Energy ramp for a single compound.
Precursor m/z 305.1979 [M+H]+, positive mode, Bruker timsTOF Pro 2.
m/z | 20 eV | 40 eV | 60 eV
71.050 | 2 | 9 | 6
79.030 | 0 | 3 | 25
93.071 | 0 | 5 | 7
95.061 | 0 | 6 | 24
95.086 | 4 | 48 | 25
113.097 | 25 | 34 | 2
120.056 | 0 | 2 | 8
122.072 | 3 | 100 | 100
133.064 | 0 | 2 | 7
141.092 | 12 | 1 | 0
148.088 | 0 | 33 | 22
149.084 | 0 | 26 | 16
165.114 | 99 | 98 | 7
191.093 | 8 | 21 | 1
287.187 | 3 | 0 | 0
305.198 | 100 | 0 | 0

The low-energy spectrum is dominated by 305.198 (C16H25N4O2+), the high-energy spectrum by 122.072 (C6H8N3+).
- Based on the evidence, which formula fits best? C16H24N4O2
- Output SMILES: CCC1OCCCC1C(=O)N1CCN(c2cnccn2)CC1
